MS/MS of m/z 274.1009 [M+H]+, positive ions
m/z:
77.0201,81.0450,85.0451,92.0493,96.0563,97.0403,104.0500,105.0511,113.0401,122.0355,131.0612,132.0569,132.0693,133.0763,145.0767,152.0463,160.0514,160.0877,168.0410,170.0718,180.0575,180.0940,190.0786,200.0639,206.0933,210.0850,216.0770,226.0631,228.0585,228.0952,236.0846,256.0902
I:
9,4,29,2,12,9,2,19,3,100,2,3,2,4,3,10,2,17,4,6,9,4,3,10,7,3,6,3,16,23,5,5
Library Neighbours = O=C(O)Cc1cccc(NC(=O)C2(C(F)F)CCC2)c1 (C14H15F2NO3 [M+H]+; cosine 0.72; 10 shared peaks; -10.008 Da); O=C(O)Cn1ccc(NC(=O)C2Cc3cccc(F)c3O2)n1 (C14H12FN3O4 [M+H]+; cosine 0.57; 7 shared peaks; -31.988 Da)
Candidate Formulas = C11H13F2N3O3 (+4.1 ppm), C8H18Cl2FN5 (+4.7 ppm), C6H14ClF2N7O (+7.3 ppm), C8H20ClN3O3S (+8.2 ppm); 26 CHNOPSFCl formulas within 10 ppm
Formula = C11H13F2N3O3
Precursor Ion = C11H14F2N3O3+
Fragments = 256.0902 C11H12F2N3O2+, 228.0952 C10H12F2N3O+, 228.0585 C9H8F2N3O2+, 216.0770 C11H10N3O2+, 200.0639 C8H8F2N3O+, 105.0511 C5H7F2+, 85.0451 C5H6F+, 77.0201 C3H3F2+
Neutral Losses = H2O (water) to 256.0902; CH2O2 (formic acid (or H2O + CO)) to 228.0952
Smiles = O=C(O)Cn1ccc(NC(=O)C2(C(F)F)CCC2)n1
Instrument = Bruker timsTOF Pro 2
Collision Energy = 40 eV
